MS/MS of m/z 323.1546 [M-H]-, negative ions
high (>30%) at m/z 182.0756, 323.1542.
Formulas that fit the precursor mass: C15H24N4O2S (-0.4 ppm), C13H18F2N8 (-1.1 ppm), C11H20N10S (+7.9 ppm), C7H20F4N8O2 (-8.2 ppm); 31 CHNOPSFCl formulas within 10 ppm
Top-ranked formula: C15H24N4O2S
State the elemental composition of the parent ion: C15H23N4O2S-
Which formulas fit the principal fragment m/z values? 182.0756 C8H12N3S-
Which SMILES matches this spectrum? O=C(Nc1nnc(C2CCCCC2)s1)NC1CCC(O)CC1
Instrument: Bruker timsTOF Pro 2
Energy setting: 20 eV
CCS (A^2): 201.3
